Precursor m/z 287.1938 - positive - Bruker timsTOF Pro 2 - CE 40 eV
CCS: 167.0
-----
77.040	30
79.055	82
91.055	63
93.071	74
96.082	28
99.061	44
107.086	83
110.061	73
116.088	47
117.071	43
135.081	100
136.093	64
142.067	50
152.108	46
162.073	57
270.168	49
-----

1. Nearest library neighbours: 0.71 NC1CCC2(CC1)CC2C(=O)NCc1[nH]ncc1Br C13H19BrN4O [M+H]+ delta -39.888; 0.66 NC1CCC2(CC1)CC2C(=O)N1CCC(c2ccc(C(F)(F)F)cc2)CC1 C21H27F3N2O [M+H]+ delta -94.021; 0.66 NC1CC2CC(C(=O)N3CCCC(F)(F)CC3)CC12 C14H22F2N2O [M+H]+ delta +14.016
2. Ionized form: [M+H]+
3. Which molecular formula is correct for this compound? C15H24F2N2O
4. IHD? 4
5. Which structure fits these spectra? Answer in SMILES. NC1CCC2(CC1)CC2C(=O)N1CCCC(F)(F)CC1
